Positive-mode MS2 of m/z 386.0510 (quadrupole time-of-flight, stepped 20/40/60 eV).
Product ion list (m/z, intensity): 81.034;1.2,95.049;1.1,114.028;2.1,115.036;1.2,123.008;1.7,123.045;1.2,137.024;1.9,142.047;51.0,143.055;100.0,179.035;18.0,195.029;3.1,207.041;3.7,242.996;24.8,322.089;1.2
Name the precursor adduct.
[M+H]+
Provide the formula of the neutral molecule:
C16H13F2NO6S
Structure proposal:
CN(c1ccc(F)c(F)c1)S(=O)(=O)c1cc2c(c(C(=O)O)c1)OCCO2
